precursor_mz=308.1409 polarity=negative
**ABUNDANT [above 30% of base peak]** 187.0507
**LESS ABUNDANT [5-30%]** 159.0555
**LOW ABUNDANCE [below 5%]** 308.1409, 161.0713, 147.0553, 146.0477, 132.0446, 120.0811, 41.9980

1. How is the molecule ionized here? [M-H]-
2. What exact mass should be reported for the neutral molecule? 309.1477
3. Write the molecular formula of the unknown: C18H19N3O2
4. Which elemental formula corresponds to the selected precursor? C18H18N3O2-
5. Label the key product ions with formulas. 187.0507 C10H7N2O2-, 159.0555 C9H7N2O-, 132.0446 C8H6NO-
6. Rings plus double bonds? 11
7. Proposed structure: Cc1ccc(NC(=O)Cn2c(C)cc(C)c(C#N)c2=O)cc1C
8. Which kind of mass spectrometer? Orbitrap ID-X
9. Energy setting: NCE 15/20/60 merged
